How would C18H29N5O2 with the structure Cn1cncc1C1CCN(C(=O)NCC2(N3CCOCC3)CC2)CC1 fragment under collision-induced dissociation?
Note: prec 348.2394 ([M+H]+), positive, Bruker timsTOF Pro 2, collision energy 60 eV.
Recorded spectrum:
**LARGE (30-100%)** 95.0605, 112.0762, 164.0823, 166.1337
**MEDIUM (5-30%)** 84.0806, 100.0761, 108.0808, 109.0767, 111.0923, 121.0760, 140.1064, 183.1126
Collision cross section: 175.9
